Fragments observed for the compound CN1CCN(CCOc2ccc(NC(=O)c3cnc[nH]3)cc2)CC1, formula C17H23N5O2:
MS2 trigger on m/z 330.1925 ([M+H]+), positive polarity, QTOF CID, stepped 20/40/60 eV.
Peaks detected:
mz_values: [70.0650,84.0807,95.0241,98.0839,100.0991,119.0496,127.1233,130.0650,185.0717,236.1761,268.1450,330.1929]
intensity_values: [5,9,17,4,5,9,13,4,23,13,9,100]
Ion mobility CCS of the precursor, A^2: 173.2
